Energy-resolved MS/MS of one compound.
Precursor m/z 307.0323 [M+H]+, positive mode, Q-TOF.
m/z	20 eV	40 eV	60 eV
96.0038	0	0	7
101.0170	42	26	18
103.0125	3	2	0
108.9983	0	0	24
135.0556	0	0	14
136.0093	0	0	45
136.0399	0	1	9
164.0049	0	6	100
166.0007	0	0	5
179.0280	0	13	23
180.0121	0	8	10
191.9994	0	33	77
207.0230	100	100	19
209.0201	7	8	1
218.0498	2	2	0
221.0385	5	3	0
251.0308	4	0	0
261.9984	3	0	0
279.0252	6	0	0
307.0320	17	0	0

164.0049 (C7H4N2OS+) becomes the base peak at high energy, while 207.0230 (C9H7N2O2S+) holds that role at low energy.
{"fragments": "207.0230 C9H7N2O2S+; 191.9994 C8H4N2O2S+; 179.0280 C8H7N2OS+; 164.0049 C7H4N2OS+; 136.0093 C6H4N2S+; 101.0170 C3H5N2S+", "formula": "C12H10N4O2S2", "smiles": "COc1ccc2nc(NC(=O)c3snnc3C)sc2c1"}
